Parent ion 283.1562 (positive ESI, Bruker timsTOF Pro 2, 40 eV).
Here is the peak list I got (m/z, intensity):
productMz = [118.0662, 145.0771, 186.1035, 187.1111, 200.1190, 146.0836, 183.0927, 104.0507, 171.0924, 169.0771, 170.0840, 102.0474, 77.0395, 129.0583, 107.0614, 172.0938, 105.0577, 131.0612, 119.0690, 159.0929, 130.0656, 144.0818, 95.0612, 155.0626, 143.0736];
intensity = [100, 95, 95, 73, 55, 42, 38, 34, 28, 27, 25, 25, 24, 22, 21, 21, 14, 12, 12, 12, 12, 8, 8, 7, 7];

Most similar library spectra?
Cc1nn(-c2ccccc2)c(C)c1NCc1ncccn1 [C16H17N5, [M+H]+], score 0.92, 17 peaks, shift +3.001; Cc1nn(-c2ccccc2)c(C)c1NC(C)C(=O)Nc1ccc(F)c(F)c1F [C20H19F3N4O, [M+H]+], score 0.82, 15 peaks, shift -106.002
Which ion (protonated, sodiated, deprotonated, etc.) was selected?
[M+H]+
Formulas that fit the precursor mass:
C16H18N4O (+3.1 ppm), C16H26S2 (+4.7 ppm), C8H22N6O3S (+5.4 ppm), C13H22N4OS (-8.9 ppm), C14H28Cl2O (-9.9 ppm); 20 CHNOPSFCl formulas within 10 ppm
Formula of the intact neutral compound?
C16H18N4O
Compound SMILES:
Cc1cc(CNc2c(C)nn(-c3ccccc3)c2C)no1
